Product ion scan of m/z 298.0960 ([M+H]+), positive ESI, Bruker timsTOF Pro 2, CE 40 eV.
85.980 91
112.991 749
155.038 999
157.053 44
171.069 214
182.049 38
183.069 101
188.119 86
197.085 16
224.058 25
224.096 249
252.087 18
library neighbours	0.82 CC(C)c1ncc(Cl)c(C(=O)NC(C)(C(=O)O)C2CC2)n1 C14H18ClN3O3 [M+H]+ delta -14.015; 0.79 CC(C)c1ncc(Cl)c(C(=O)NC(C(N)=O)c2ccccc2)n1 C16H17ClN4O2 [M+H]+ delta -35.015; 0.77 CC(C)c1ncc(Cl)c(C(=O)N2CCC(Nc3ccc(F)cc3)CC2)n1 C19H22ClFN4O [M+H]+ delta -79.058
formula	C13H16ClN3O3
precursor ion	C13H17ClN3O3+
fragments	224.096 C11H15ClN3+, 155.038 C7H8ClN2+, 112.991 C4H2ClN2+
smiles	CC(C)c1ncc(Cl)c(C(=O)NC2(C(=O)O)CCC2)n1
